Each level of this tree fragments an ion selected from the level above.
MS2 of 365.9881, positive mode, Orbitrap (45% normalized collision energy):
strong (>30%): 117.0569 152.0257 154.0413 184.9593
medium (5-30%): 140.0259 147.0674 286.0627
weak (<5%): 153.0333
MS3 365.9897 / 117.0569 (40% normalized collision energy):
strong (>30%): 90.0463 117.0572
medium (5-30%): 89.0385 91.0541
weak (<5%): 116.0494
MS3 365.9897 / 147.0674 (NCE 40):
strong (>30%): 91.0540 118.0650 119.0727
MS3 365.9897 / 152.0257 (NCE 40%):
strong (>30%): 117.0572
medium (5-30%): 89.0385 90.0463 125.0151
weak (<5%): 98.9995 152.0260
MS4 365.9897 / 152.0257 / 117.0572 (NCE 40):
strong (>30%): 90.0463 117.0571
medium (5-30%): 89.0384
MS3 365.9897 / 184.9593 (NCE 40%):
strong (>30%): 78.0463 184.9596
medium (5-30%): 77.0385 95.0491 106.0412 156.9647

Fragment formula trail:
C16H14BrClNO2+, minus C8H7BrClO2 gives C8H7N+
C16H14BrClNO2+, minus C7H5BrClO gives C9H9NO+
C16H14BrClNO2+, minus C8H7BrO2 gives C8H7ClN+, minus Cl gives C8H7N+
C16H14BrClNO2+, minus C9H8ClNO gives C7H6BrO+
1. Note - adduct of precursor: [M+H]+
2. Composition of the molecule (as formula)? C16H13BrClNO2
3. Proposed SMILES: Cc1cccc(Cl)c1N1Cc2cc(Br)ccc2OCC1=O
4. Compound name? 7-bromo-4-(2-chloro-6-methylphenyl)-2,3,4,5-tetrahydro-1,4-benzoxazepin-3-one
